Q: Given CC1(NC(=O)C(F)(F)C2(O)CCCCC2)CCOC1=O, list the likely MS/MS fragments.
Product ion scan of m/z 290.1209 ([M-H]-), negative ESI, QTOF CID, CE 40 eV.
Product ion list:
134.042	999
93.016	570
162.037	442
128.016	430
148.021	349
107.031	227
192.047	218
94.011	183
148.057	117
87.025	80
108.045	66
96.046	61
94.995	57
109.065	51
98.042	35
188.106	35
Ion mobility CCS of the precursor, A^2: 162.0
